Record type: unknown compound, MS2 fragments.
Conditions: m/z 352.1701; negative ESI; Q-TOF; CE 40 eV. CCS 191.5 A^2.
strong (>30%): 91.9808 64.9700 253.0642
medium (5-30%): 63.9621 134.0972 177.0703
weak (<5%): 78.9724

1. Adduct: [M-H]-
2. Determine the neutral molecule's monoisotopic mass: 353.1773
3. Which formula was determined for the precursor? C17H26N3O3S-
4. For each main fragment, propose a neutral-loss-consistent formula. 253.0642 C11H13N2O3S-; 91.9808 CH2NO2S-; 64.9700 HO2S-
5. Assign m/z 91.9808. CH2NO2S-
6. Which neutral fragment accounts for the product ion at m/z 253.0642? C6H13N
7. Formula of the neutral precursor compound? C17H27N3O3S
8. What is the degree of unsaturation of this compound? 6
9. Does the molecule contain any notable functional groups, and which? amide; sulfonamide; benzene ring; piperidine
10. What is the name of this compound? 2-{[(4-methylpiperidin-1-yl)sulfonyl]amino}-N-(2,4,6-trimethylphenyl)acetamide
11. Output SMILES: Cc1cc(C)c(NC(=O)CNS(=O)(=O)N2CCC(C)CC2)c(C)c1
